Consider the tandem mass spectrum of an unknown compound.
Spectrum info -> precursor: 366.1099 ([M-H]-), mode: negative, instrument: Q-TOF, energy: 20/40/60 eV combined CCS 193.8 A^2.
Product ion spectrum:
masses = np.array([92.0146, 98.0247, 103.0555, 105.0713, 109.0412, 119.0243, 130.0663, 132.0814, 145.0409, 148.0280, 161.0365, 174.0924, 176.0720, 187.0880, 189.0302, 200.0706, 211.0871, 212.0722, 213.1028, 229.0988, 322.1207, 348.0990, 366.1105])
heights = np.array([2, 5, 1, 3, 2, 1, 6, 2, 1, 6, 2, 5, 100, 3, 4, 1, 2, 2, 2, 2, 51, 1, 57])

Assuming [M-H]-, subtracting the adduct gives 366.1099 + 1.0073 = 367.1172 Da for the neutral.
For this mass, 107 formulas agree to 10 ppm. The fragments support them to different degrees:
C12H17N9O3S -0.9 ppm, 100%
C19H17N3O5 +1.0 ppm, 100%
C16H18FN3O6 -2.1 ppm, 100%
Rather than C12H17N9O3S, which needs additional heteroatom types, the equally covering C19H17N3O5 is selected (+1.0 ppm, RDBE 13).
Top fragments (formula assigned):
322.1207 C18H16N3O3-, loss of carbon dioxide (CO2)
189.0302 C9H5N2O3-, loss of C10H11NO2
176.0720 C10H10NO2-, loss of C9H6N2O3
174.0924 C11H12NO-, loss of C8H4N2O4
148.0280 C7H4N2O2-, loss of C12H12NO3
130.0663 C9H8N-, loss of C10H8N2O5
98.0247 C4H4NO2-, loss of C15H12N2O3
Conclusion: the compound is O=C(O)C1Cc2ccccc2CN1C(=O)CCc1nc(-c2ccoc2)no1, formula C19H17N3O5.
